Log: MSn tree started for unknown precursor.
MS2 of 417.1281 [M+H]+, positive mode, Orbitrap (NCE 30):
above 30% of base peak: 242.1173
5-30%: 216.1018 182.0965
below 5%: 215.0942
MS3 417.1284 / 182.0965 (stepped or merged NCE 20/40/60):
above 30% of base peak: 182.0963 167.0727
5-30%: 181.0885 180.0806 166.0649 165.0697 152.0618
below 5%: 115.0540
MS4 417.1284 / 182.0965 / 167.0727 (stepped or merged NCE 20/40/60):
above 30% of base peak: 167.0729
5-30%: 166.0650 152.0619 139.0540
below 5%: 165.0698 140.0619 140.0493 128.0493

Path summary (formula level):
C21H22FN2O4S+, minus C8H10FNO4S gives C13H12N+, minus CH3 gives C12H9N+
{"formula": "C21H21FN2O4S", "class": "Organoheterocyclic compounds > Indoles and derivatives > Carbazoles", "smiles": "O=C(O)CCn1c2c(c3ccccc31)CC(NS(=O)(=O)c1ccc(F)cc1)CC2", "name": "Ramatroban"}
